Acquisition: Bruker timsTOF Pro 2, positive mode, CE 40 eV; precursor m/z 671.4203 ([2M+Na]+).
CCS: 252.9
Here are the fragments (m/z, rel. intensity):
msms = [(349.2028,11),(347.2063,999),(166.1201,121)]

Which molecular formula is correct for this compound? C16H28N4O3
Main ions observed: 347.2063 C16H28N4NaO3+; 166.1201 C8H17NNaO+
Structure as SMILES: CC(C)c1noc(CCNC(=O)N(C)CC2CCCCC2O)n1
